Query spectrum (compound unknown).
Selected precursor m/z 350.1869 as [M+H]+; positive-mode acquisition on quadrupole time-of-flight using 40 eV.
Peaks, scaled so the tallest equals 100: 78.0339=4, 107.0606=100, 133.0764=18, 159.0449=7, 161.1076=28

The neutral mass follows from [M+H]+ as 350.1869 - 1.0073 = 349.1796 Da.
Taking C21H23N3O2 from the 41 candidates at 10 ppm (+1.7 ppm error, RDBE 12).
Product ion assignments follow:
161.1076 C10H13N2+, loss of C11H11NO2
159.0449 C10H7O2+, loss of C11H17N3
133.0764 C8H9N2+, loss of C13H15NO2
107.0606 C6H7N2+, loss of C15H17NO2
78.0339 C5H4N+, loss of C16H20N2O2
We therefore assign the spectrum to Cc1c(C(=O)N(C)C2CCN(c3ccccn3)CC2)oc2ccccc12, a compound of formula C21H23N3O2.
